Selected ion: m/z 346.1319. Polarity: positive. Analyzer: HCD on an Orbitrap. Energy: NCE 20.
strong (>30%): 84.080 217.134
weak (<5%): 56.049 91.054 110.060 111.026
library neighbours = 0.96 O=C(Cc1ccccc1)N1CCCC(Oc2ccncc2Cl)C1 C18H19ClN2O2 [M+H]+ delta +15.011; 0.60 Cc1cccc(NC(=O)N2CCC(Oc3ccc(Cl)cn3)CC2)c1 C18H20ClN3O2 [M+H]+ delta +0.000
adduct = [M+H]+
candidate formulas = C18H20ClN3O2 (+0.6 ppm), C13H25F2NO3S2 (+0.7 ppm), C13H21Cl2N7 (+3.1 ppm); 30 CHNOPSFCl formulas within 5 ppm
formula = C18H20ClN3O2
diagnostic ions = 91.054 = benzyl/tropylium; 84.080 = tetrahydropyridinium (piperidine type)
smiles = O=C(NCc1ccccc1)N1CCC(Oc2ncccc2Cl)CC1
